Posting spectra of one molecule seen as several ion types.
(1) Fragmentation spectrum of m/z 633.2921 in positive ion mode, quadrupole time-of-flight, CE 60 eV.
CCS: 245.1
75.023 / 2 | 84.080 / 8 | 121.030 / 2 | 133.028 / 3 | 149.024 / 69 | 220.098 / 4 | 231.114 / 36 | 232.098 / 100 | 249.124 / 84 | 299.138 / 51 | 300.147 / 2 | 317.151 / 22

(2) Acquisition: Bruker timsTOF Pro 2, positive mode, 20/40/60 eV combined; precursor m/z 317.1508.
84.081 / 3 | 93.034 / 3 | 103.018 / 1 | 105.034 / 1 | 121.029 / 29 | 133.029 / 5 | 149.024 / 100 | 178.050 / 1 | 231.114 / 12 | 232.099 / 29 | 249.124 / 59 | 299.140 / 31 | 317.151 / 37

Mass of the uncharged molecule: 316.1424 from 633.2921 as [2M+H]+, 316.1435 from 317.1508 as [M+H]+.
1. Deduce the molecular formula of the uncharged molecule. C17H20N2O4
2. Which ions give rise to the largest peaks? from the [M+H]+ precursor, 299.140 C17H19N2O3+, 249.124 C13H17N2O3+, 232.099 C13H14NO3+, 149.024 C8H5O3+, 121.029 C7H5O2+
3. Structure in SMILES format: N(C(=O)C1CC1)C1CCN(C(=O)c2cccc(C(=O)O)c2)CC1
4. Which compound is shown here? 3-(4-cyclopropaneamidopiperidine-1-carbonyl)benzoic acid
